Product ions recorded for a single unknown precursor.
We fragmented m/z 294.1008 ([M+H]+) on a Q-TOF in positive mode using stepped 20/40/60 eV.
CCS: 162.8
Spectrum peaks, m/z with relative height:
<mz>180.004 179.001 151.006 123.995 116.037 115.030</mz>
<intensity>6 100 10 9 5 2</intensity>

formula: C14H16ClN3O2
smiles: Clc1cccn2ncc(C(=O)NC3CC(OCC)C3)c12
